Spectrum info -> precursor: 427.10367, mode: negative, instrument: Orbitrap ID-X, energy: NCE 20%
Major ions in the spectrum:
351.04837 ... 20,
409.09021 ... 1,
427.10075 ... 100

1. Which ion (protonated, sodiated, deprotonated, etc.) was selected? [M-H]-
2. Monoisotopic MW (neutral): 428.1107
3. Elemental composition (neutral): C22H20O9
4. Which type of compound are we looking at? Organoheterocyclic compounds > Benzopyrans > 1-benzopyrans
5. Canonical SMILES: CC(C)(O)CC(O)c1ccc(O)c2c(=O)c3c(O)c4c(cc3oc12)OC1OC=CC41O
